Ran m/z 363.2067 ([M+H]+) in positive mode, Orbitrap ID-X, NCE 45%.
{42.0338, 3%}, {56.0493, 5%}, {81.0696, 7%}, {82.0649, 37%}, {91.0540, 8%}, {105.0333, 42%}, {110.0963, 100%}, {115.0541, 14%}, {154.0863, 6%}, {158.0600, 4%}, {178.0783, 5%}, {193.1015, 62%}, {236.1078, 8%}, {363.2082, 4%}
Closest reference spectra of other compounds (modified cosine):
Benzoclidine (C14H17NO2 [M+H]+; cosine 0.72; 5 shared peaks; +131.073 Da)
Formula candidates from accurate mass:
C23H26N2O2 (0.0 ppm), C13H24F2N8O2 (+1.1 ppm), C16H26N8S (-1.9 ppm); 21 CHNOPSFCl formulas within 5 ppm
State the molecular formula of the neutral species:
C23H26N2O2
Major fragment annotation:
236.1078 C16H14NO+, 193.1015 C15H13+, 115.0541 C9H7+, 110.0963 C7H12N+, 82.0649 C5H8N+
Which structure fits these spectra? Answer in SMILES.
O=C(OC1CN2CCC1CC2)N1CCc2ccccc2C1c1ccccc1
Identity:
Solifenacin
